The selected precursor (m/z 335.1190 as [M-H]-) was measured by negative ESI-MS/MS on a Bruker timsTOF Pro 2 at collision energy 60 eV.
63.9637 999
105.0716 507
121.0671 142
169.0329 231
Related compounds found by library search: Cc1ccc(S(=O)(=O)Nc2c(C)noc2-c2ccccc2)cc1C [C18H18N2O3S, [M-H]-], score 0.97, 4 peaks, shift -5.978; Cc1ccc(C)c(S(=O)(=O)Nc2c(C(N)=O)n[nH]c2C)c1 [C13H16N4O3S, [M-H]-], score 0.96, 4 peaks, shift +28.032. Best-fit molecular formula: C15H20N4O3S. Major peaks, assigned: 169.0329 C8H9O2S-, 105.0716 C8H9-, 63.9637 O2S-. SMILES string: Cc1ccc(C)c(S(=O)(=O)Nc2c(C(C)C)n[nH]c2C(N)=O)c1.
